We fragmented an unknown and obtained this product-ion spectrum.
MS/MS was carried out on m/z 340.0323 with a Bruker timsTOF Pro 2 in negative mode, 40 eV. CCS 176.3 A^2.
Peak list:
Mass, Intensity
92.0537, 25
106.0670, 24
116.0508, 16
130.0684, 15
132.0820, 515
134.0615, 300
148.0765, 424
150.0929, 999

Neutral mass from [M-H]-: 340.0323 + 1.0073 = 341.0396 Da.
Candidates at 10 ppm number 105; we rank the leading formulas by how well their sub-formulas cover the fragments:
C13H15Cl2F2NO3 -0.4 ppm, 100%
C9H14Cl2FN7S +1.0 ppm, 100%
C14H15NO5S2 +1.2 ppm, 100%
C11H16FNO6S2 -2.1 ppm, 100%
C7H12F5N5OS2 -2.2 ppm, 100%
Tie-break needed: C14H15NO5S2 = C13H15Cl2F2NO3 on fragment coverage. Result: C14H15NO5S2 (+1.2 ppm, RDBE 8).
Proposed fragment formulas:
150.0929 C9H12NO-, loss of C5H2O4S2
148.0765 C9H10NO-, loss of C5H4O4S2
134.0615 C8H8NO-, loss of C6H6O4S2
132.0820 C9H10N-, loss of C5H4O5S2
The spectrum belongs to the C14H15NO5S2 compound CC(O)CN(c1ccccc1)S(=O)(=O)c1cc(C(=O)O)cs1.
